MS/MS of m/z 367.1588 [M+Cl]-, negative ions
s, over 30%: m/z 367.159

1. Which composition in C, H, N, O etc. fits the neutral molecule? C19H25FN2O2
2. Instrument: Orbitrap ID-X
3. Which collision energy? merged NCE 15/20/60
